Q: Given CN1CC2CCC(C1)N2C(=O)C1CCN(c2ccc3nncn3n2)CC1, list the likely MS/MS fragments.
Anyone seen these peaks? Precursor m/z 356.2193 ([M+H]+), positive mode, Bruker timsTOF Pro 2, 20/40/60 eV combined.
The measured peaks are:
|mz|Height|assignment|
|:-:|:-:|:-:|
|127.1230|0.09|C7H15N2+|
|136.0623|0.06|C5H6N5+|
|138.0916|0.06|C8H12NO+|
|148.0615|0.44|C6H6N5+|
|202.1091|0.23|C10H12N5+|
|230.1049|0.10|C11H12N5O+|
|256.1575|0.12||
|356.2190|1.00|C18H26N7O+|
CCS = 199.1
